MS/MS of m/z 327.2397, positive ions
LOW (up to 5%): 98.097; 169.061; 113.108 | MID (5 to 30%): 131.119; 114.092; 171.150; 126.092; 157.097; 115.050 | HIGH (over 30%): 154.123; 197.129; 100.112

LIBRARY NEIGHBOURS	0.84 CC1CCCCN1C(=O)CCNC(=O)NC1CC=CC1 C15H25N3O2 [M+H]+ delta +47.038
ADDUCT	[M+H]+
NEUTRAL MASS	326.2318
FORMULA	C16H30N4O3
SMILES	CC(C)NC(=O)CCNC(=O)NCCC(=O)N1CCCCCC1
INSTRUMENT	Bruker timsTOF Pro 2
COLLISION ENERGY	40 eV
CCS	185.4
